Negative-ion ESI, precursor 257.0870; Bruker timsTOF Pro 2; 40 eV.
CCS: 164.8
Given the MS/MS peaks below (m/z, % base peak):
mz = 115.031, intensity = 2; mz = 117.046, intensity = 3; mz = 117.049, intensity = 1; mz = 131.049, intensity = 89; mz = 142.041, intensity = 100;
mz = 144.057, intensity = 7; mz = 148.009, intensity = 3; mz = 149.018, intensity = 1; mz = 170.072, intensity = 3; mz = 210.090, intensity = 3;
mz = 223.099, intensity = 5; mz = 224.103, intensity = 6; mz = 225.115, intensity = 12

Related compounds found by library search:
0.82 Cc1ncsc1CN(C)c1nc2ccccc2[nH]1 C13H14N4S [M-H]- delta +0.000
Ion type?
[M-H]-
Neutral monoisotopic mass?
258.0939
Formula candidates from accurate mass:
C14H20Cl2 (+0.3 ppm), C13H14N4S (+1.4 ppm), C11H16FN2O2P (+3.6 ppm); 24 CHNOPSFCl formulas within 10 ppm
Top-ranked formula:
C13H14N4S
Exercise: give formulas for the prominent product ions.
144.057 C8H6N3-, 131.049 C7H5N3-
Deduced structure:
c1sc(CC)nc1CNc1nc2ccccc2[nH]1
